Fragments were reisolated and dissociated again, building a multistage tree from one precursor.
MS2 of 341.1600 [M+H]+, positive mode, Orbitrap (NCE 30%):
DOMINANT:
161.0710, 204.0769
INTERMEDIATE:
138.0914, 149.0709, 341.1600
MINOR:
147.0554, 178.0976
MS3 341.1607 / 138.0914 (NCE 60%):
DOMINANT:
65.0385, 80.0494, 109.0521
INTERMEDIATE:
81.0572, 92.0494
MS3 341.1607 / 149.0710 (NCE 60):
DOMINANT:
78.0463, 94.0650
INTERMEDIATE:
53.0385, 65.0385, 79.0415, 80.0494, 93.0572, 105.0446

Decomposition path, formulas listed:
C18H21N4O3+, minus C10H9N3O2 gives C8H12NO+
C18H21N4O3+, minus C10H12N2O2 gives C8H9N2O+
- What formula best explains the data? C18H20N4O3
- Structure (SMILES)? CCOc1ccccc1NC(=O)NCc1ccc(-c2ccnn2C)o1
